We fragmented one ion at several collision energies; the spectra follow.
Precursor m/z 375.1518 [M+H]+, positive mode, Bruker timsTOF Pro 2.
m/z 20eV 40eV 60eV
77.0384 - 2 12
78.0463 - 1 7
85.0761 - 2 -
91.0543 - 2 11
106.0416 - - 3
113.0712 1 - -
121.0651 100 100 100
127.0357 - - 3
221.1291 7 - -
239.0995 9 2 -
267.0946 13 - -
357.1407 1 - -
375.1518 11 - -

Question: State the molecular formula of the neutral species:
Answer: C20H20F2N2O3
Question: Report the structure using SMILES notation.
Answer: COc1ccc(CN2CCC(NC(=O)Cc3cccc(F)c3F)C2=O)cc1
